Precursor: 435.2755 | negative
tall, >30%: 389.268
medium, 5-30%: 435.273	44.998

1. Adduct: [M+HCOO]-
2. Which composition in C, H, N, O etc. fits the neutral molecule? C24H38O4
3. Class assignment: Lipids and lipid-like molecules > Steroids and steroid derivatives > Bile acids, alcohols and derivatives
4. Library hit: 3a,7k-chenodeoxy-cholic-acid
5. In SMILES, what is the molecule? C1CC2C(C(=O)CC3CC(O)CCC32C)C2CCC(C(C)CCC(=O)O)C12C
6. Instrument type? Orbitrap ID-X
7. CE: 15% (normalized)
